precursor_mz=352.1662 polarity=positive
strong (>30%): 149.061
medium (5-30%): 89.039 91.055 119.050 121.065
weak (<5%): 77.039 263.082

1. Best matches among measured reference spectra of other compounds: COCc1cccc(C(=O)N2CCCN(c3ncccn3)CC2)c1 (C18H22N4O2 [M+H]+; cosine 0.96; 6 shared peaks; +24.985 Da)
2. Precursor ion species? [M+H]+
3. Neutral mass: 351.1583
4. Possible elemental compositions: C20H21N3O3 (+1.8 ppm), C18H26NO4P (-2.9 ppm), C13H18FN9O2 (+6.2 ppm); 53 CHNOPSFCl formulas within 10 ppm
5. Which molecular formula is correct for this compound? C20H21N3O3
6. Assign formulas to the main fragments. 149.061 C9H9O2+; 121.065 C8H9O+; 119.050 C8H7O+; 91.055 C7H7+; 89.039 C7H5+; 77.039 C6H5+
7. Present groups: amide, methoxy, benzene ring, pyrimidine
8. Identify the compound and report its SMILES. CCN(Cc1nc2ccccc2c(=O)[nH]1)C(=O)c1cccc(COC)c1
9. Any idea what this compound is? N-ethyl-3-(methoxymethyl)-N-[(4-oxo-3,4-dihydroquinazolin-2-yl)methyl]benzamide
10. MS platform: Bruker timsTOF Pro 2
11. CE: 40 eV
12. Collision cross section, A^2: 187.9
